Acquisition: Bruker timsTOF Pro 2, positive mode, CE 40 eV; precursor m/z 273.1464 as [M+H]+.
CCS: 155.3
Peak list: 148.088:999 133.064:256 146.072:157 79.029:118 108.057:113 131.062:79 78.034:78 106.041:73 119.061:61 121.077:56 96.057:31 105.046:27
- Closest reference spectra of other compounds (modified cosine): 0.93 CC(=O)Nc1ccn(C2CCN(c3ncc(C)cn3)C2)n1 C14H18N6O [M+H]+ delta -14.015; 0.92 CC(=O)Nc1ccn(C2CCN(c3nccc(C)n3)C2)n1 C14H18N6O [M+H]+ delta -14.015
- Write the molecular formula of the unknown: C13H16N6O
- Can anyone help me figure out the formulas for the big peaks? 148.088 C8H10N3+, 146.072 C8H8N3+, 131.062 C8H7N2+, 108.057 C5H6N3+, 79.029 C4H3N2+
- Any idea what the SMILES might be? CC(=O)Nc1ccn(C2CCN(c3ncccn3)C2)n1
- Which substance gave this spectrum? N-{1-[1-(pyrimidin-2-yl)pyrrolidin-3-yl]-1H-pyrazol-3-yl}acetamide
